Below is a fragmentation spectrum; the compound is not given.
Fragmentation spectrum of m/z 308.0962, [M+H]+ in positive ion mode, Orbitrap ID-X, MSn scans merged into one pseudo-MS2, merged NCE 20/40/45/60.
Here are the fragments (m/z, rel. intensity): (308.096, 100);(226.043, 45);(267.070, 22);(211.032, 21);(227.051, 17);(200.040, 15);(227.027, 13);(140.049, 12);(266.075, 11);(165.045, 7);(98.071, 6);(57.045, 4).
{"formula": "C16H13N5S", "smiles": "Cc1cc(N)n(-c2ncnc3scc(-c4ccccc4)c23)n1"}
